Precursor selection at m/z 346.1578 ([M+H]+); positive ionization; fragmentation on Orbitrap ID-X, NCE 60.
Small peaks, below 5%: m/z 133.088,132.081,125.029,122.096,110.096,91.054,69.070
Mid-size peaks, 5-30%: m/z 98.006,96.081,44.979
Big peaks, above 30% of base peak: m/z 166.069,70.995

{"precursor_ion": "C18H24N3O2S+", "fragments": "166.069 C9H12NS+, 122.096 C8H12N+, 98.006 C4H4NS+, 96.081 C6H10N+, 69.070 C5H9+", "formula": "C18H23N3O2S", "smiles": "O=C1NC(C2CC2)(C2CC2)C(=O)N1Cc1csc(C2CCCC2)n1"}
